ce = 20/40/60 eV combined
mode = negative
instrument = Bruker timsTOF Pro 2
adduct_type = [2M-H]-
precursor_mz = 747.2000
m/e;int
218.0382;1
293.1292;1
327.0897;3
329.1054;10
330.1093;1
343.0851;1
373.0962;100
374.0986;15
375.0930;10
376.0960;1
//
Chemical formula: C19H19ClN2O4. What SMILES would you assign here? CC1(C(=O)O)CCN(C(=O)c2ccc(=O)n(Cc3ccccc3Cl)c2)C1.
